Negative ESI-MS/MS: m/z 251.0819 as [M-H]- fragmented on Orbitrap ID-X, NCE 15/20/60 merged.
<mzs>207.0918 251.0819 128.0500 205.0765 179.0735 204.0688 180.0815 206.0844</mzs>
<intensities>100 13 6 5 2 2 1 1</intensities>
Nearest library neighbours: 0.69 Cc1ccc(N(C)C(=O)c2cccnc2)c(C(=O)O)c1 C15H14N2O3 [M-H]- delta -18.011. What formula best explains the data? C15H12N2O2. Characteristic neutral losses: CO2 (carbon dioxide) to 207.0918, CH2O2 (formic acid (or H2O + CO)) to 205.0765. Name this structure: 1-[(pyridin-4-yl)methyl]-1H-indole-2-carboxylic acid. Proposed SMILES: O=C(O)c1cc2ccccc2n1Cc1ccncc1.
